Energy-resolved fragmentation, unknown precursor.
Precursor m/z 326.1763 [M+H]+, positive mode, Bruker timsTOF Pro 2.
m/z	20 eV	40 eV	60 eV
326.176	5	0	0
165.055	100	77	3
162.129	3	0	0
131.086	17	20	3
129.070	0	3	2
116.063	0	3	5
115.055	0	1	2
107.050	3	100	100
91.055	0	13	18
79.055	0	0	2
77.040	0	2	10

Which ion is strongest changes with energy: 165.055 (C9H9O3+) at the low end, 107.050 (C7H7O+) at the high end.
1. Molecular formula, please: C20H23NO3
2. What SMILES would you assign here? CN(Cc1ccc(OCC(=O)O)cc1)CC1CC1c1ccccc1
